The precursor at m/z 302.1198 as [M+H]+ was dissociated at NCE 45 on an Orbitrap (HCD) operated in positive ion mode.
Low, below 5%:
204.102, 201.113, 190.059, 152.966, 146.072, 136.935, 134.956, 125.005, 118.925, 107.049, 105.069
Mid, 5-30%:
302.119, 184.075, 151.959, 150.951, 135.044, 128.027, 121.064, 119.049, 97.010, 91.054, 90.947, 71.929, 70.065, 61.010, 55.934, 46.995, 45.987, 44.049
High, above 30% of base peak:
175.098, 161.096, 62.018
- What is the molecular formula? C17H19NO2S
- Best-matching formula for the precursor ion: C17H20NO2S+
- What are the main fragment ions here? 184.075 C12H10NO+; 175.098 C11H13NO+; 161.096 C11H13O+; 121.064 C8H9O+; 119.049 C8H7O+; 97.010 C5H5S+; 91.054 C7H7+; 70.065 C4H8N+
- Name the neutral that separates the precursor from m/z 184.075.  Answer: C5H10OS
- Structure, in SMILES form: COc1ccc(C2CCN(C(=O)Cc3cccs3)C2)cc1
